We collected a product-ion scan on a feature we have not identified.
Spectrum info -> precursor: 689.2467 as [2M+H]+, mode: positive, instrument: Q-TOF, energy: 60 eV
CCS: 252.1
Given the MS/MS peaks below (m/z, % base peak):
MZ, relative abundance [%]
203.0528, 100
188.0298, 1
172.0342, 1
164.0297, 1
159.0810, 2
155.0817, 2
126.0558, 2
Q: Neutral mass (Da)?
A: 344.1195
Q: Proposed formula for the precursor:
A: C36H41N4O6S2+
Q: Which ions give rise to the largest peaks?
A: 203.0528 C12H11OS+
Q: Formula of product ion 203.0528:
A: C12H11OS+
Q: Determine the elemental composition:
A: C18H20N2O3S
Q: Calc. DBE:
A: 10
Q: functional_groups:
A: amide; lactam; methoxy; benzene ring; thiophene
Q: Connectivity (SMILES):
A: COc1ccc(-c2csc(CNC(=O)C3CC(=O)N(C)C3)c2)cc1
